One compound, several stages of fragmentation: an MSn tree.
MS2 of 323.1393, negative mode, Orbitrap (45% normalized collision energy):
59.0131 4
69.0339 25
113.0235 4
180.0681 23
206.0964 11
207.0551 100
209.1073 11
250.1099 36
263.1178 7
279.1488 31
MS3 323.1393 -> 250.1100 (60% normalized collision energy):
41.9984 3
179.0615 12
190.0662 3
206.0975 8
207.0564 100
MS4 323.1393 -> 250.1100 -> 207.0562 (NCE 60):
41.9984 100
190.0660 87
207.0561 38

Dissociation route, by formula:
C19H19N2O3- -(C3H5O2)-> C16H14N2O- -(C3H7)-> C13H7N2O-
1. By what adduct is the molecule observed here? [M-H]-
2. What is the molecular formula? C19H20N2O3
3. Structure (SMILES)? c1cc2c(cc1NC(=O)CCCC(=O)O)c1ccccc1n2CC
